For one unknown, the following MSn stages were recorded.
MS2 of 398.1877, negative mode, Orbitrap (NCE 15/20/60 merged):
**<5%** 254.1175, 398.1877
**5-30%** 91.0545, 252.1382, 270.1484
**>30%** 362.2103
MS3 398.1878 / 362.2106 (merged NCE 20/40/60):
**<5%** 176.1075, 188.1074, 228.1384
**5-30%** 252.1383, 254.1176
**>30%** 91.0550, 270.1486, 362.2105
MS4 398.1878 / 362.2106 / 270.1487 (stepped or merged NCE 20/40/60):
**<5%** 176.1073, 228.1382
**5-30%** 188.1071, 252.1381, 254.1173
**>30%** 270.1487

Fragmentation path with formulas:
C24H29ClNO2-, minus ClH gives C24H28NO2-, minus C7H8 gives C17H20NO2-
{"adduct": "[M+Cl]-", "formula": "C24H29NO2", "smiles": "CC1(C)CC(=O)C2=C(C1)NC1=C(C(=O)CC(C)(C)C1)C2Cc1ccccc1", "name": "9-Benzyl-3,3,6,6-tetramethyl-3,4,6,7,9,10-hexahydro-1,8(2H,5H)-acridinedione"}
